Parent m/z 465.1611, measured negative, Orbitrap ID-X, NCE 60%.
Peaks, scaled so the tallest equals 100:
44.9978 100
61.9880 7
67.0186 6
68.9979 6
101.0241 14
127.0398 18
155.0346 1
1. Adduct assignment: [M+HCOO]-
2. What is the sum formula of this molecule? C18H28O11
3. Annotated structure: COC(=O)C1=COC(OC2OC(CO)C(O)C(O)C2O)C2C(C)OC(OC)CC12
4. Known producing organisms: Cornus officinalis, Sarracenia purpurea and 1 more
